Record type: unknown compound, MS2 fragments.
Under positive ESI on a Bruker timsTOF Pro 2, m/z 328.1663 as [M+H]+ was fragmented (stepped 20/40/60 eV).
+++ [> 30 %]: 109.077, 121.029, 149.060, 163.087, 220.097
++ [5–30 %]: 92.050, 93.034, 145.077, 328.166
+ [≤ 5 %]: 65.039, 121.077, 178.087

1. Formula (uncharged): C18H21N3O3
2. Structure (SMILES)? CCOc1ccc(C(=O)NCCC(=O)Nc2ccc(C)cn2)cc1
